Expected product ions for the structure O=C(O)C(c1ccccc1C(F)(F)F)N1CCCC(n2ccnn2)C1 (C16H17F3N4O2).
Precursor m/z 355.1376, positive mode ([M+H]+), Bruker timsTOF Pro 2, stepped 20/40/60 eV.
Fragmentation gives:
- minor, 0-5%: 232.0586 [C10H9F3NO2+]	124.1003	154.0476	258.1113 [C13H15F3NO+]
- moderate, 5-30%: 127.0361	183.0258 [C9H5F2O2+]	240.1000 [C13H13F3N+]	159.0420 [C8H6F3+]	203.0324 [C9H6F3O2+]	83.0730 [C5H9N+]	186.0532 [C9H7F3N+]	82.0652 [C5H8N+]
- major, 30-100%: 286.1055 [C14H15F3NO2+]	155.0308 [C8H5F2O+]	355.1385 [C16H18F3N4O2+]	84.0808 [C5H10N+]
